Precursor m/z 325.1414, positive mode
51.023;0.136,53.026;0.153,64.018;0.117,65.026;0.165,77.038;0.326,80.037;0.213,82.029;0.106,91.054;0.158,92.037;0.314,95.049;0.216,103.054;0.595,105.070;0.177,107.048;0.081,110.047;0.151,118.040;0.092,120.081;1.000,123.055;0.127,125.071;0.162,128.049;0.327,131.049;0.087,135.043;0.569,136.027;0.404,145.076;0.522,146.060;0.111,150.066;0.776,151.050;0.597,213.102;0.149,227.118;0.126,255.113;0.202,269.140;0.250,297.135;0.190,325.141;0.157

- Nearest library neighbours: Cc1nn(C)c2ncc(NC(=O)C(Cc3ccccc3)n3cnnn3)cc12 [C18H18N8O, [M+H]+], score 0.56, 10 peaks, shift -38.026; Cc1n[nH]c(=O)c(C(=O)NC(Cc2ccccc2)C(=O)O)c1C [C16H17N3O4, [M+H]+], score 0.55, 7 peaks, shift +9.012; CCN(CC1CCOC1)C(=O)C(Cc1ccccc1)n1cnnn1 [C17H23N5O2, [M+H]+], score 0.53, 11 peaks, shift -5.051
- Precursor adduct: [M+H]+
- Neutral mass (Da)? 324.1335
- Formulas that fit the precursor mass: C16H16N6O2 (+2.0 ppm), C13H20ClF3N4 (+3.9 ppm), C11H17ClN10 (+4.6 ppm), C15H26ClFO2S (+4.7 ppm), C21H18F2O (+4.8 ppm); 27 CHNOPSFCl formulas within 5 ppm
- From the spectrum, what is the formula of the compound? C16H16N6O2
- Interpreted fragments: 151.050 C7H7N2O2+; 136.027 C6H4N2O2+; 128.049 C9H6N+; 120.081 C8H10N+; 103.054 C8H7+; 92.037 C5H4N2+; 80.037 C4H4N2+; 77.038 C6H5+
- Neutral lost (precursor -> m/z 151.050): C9H10N4
- Peaks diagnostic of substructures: 77.038 = phenyl
- Structure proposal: n1(C(Cc2ccccc2)C(=O)Nc2cccnc2OC)cnnn1
- Which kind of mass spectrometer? Orbitrap ID-X, MSn scans merged into one pseudo-MS2
- Energy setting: NCE 15/20/40/60 merged
